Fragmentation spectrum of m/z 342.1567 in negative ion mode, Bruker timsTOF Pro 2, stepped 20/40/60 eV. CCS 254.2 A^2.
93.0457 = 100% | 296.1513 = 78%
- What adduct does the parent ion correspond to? [M+HCOO]-
- Candidate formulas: C8H23N7O3S (+0.6 ppm), C16H19N5O (-1.6 ppm), C15H24ClN3O (-7.7 ppm); 18 CHNOPSFCl formulas within 10 ppm
- So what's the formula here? C16H19N5O
- Annotate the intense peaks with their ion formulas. 296.1513 C16H18N5O-, 93.0457 C5H5N2-
- Tentative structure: C1CC(NC(=O)Nc2cccnc2)CCN1c1ccccn1
